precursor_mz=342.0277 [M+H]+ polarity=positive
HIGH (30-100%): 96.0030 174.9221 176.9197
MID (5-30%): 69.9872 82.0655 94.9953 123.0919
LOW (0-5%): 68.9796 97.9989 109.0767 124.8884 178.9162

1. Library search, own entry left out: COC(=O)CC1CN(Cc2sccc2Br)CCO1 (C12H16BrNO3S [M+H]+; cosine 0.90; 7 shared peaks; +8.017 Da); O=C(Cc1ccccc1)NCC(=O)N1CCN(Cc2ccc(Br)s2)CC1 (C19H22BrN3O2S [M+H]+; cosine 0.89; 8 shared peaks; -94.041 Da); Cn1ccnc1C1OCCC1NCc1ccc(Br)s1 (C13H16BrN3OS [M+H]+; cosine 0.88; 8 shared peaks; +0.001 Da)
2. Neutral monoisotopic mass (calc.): 341.0197
3. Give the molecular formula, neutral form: C13H16BrN3OS
4. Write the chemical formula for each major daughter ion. 174.9221 C5H4BrS+; 123.0919 C7H11N2+; 96.0030 C5H4S+
5. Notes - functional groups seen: amide, thiophene, pyrazole, aryl bromide
6. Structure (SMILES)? Cc1nn(C)c(C)c1CC(=O)NCc1cc(Br)cs1
7. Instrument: Bruker timsTOF Pro 2
8. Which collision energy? 60 eV
9. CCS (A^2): 173.9
